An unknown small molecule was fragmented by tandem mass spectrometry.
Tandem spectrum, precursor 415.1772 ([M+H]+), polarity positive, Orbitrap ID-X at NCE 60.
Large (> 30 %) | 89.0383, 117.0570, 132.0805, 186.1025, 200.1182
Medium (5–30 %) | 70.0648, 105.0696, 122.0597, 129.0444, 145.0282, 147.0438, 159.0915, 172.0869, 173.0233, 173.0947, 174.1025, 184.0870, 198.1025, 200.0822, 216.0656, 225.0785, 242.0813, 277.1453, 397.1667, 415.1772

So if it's [M+H]+, the molecule itself is 415.1772 - 1.0073 = 414.1699 Da.
Searched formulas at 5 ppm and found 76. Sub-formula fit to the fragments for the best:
C17H28ClN6O2P -0.2 ppm, 100%
C21H23FN4O4 -1.0 ppm, 100%
C16H24ClFN8O2 +1.1 ppm, 100%
C15H24FN8O3P +1.5 ppm, 100%
C24H22N4O3 +1.8 ppm, 100%
Parsimony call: C24H22N4O3 (+1.8 ppm, RDBE 16) beats C21H23FN4O4, which covers the fragments equally but needs more heteroatom kinds.
The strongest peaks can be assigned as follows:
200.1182 C12H14N3+, loss of C12H9NO3
198.1025 C12H12N3+, loss of C12H11NO3
186.1025 C11H12N3+, loss of C13H11NO3
174.1025 C10H12N3+, loss of C14H11NO3
89.0383 C7H5+, loss of C17H18N4O3
Fragmentation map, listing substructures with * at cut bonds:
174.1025 *N(*)c1nccn1-c1ccc(C)cc1
89.0383 *c1ccc(C)cc1
We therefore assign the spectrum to Cc1ccc(-n2ccnc2N2CCN(C(=O)c3cc(=O)c4ccccc4o3)CC2)cc1, a compound of formula C24H22N4O3.
